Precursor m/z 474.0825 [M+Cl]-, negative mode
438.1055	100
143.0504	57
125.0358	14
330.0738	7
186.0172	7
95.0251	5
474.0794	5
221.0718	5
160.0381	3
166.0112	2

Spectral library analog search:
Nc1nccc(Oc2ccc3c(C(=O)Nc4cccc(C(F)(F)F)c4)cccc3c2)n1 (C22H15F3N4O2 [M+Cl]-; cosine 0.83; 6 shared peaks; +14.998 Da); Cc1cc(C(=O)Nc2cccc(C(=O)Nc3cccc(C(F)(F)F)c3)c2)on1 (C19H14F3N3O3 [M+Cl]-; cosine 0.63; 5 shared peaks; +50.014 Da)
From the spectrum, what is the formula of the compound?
C23H16F3N3O3
Precursor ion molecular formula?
C23H16ClF3N3O3-
Fragment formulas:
438.1055 C23H15F3N3O3-; 143.0504 C10H7O-; 125.0358 C5H5N2O2-
Structure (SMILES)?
O=C(Nc1cccc(C(F)(F)F)c1)c1cccc2cc(Oc3cc(CO)ncn3)ccc12
MS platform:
Orbitrap ID-X
CE:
stepped or merged NCE 15/20/60
